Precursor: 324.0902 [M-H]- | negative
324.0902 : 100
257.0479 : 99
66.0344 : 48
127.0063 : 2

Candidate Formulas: C13H21F2NO2S2 (-2.2 ppm), C18H16ClN3O (-2.2 ppm), C19H19NS2 (+4.9 ppm); 27 CHNOPSFCl formulas within 5 ppm
Formula: C18H16ClN3O
Fragments: 257.0479 C14H10ClN2O-; 66.0344 C4H4N-
Groups: amide, benzene ring, pyridine, aryl chloride
Smiles: O=C(CC(c1ccccc1)n1cccc1)Nc1ccc(Cl)cn1
Instrument: Orbitrap ID-X
Collision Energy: 20% (normalized)
